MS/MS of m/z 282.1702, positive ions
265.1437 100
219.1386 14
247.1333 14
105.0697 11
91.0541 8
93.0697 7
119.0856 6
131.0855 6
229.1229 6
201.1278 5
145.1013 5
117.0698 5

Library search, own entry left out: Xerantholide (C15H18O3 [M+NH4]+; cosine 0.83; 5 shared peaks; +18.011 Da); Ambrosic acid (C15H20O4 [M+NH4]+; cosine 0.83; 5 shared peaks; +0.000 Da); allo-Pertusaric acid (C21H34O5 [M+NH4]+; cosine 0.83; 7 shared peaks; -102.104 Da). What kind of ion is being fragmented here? [M+NH4]+. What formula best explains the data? C15H20O4. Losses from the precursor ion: H3N (ammonia from the adduct) to 265.1437. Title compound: (4R)-3-methylidene-4-[(E)-3-methyl-4-(4-methyl-5-oxooxolan-2-yl)but-2-enyl]oxolan-2-one. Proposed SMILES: C=C1C(=O)OCC1CC=C(C)CC1CC(C)C(=O)O1. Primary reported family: Asteraceae. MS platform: Orbitrap ID-X. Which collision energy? merged NCE 15/20/60.
